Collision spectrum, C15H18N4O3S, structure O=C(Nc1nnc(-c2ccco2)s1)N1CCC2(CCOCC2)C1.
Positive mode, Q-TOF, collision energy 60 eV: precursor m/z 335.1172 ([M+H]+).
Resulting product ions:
69.0088 10 C2HN2O+
77.0392 22 C6H5+
79.0547 35 C6H7+
81.0707 24 C6H9+
85.9699 19
91.0546 34 C7H7+
93.0217 21
93.0707 15 C7H9+
94.0292 30 C5H4NO+
95.0861 29 C7H11+
98.0066 43
107.0246 14
110.0969 13 C7H12N+
138.0923 32 C8H12NO+
166.0078 77 C6H4N3OS+
194.0027 100 C7H4N3O2S+
Ion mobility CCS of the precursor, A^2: 181.3
